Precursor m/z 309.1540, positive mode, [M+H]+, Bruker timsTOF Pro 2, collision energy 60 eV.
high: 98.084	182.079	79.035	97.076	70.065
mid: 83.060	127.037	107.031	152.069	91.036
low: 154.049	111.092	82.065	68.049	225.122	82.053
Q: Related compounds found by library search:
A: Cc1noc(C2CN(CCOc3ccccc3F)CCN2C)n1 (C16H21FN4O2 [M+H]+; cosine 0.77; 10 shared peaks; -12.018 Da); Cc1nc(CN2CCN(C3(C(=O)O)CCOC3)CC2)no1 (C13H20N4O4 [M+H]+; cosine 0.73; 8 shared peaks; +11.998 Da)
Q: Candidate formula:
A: C12H19F3N4O2
Q: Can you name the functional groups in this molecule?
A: alcohol, tertiary amine, piperazine, trifluoromethyl
Q: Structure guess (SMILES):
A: Cc1noc(C2CN(CC(C)(O)C(F)(F)F)CCN2C)n1
